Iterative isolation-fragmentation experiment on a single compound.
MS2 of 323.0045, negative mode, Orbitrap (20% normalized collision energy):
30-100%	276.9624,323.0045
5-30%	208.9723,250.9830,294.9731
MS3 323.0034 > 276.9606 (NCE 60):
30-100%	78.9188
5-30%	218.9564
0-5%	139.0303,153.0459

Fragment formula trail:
C13H12BrN2O3- -(C2H6O)-> C11H6BrN2O2-
1. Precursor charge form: [M-H]-
2. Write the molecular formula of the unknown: C13H13BrN2O3
3. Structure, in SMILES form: CCOC(=O)c1[nH]c2ccc(Br)cc2c1NC(C)=O
